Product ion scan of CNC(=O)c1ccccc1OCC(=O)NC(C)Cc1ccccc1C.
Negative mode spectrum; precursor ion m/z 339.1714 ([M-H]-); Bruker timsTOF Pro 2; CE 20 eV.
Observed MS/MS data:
339.170 : 0.03 "C20H23N2O3-", 268.134 : 0.61 "C17H18NO2-",
207.078 : 0.30 "C10H11N2O3-", 189.067 : 0.15 "C10H9N2O2-",
159.057 : 0.25 "C9H7N2O-", 150.056 : 1.00 "C8H8NO2-",
144.044 : 0.03 "C9H6NO-", 105.072 : 0.03 "C8H9-"
CCS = 183.5
